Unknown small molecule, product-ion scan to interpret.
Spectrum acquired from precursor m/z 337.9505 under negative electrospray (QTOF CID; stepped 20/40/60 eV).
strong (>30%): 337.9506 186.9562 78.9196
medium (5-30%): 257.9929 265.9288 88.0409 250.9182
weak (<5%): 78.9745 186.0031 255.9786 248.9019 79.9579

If [M-H]- is correct, the neutral compound is 337.9505 + 1.0073 = 338.9578 Da.
The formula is C10H11BrFNO4S (+0.5 ppm, RDBE 5).
Explaining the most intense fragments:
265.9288 C7H6BrFNO2S-, loss of C3H4O2
250.9182 C7H5BrFO2S-, loss of C3H5NO2
186.9562 C7H5BrF-, loss of C3H5NO4S
88.0409 C3H6NO2-, loss of C7H4BrFO2S
78.9196 Br-, loss of C10H10FNO4S; bromide
Name: (2R)-2-[(2-bromo-5-fluorophenyl)methanesulfonamido]propanoic acid; Formula: C10H11BrFNO4S; SMILES: CC(NS(=O)(=O)Cc1cc(F)ccc1Br)C(=O)O
